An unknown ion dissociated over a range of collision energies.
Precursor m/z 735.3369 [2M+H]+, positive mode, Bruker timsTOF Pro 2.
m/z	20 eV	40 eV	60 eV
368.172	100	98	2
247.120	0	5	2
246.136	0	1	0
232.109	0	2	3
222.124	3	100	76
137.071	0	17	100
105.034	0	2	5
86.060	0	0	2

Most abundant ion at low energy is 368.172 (C19H22N5O3+); at high energy it is 137.071 (C7H9N2O+).
Formula	C19H21N5O3
Smiles	CC(C)c1cc(C(=O)N2CCOCC2c2noc(-c3ccccc3)n2)n[nH]1
Name	3-(5-phenyl-1,2,4-oxadiazol-3-yl)-4-[5-(propan-2-yl)-1H-pyrazole-3-carbonyl]morpholine
